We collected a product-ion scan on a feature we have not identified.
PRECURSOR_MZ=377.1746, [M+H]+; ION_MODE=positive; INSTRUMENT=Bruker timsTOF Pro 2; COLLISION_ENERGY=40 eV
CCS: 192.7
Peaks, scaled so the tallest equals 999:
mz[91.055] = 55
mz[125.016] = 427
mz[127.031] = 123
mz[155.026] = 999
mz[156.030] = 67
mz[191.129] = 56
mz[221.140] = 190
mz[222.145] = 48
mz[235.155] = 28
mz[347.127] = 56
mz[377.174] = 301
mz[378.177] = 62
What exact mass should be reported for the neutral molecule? 376.1666. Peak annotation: 221.140 C11H17N4O+, 191.129 C10H15N4+, 155.026 C8H8ClO+, 127.031 C7H8Cl+, 125.016 C7H6Cl+. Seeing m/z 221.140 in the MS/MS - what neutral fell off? C8H9ClO. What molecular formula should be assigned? C19H25ClN4O2. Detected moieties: alcohol; methoxy; benzene ring; piperidine; pyrimidine; aryl chloride. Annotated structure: C(O)C1CCCN(c2cc(N(C)Cc3cc(Cl)ccc3OC)ncn2)C1.
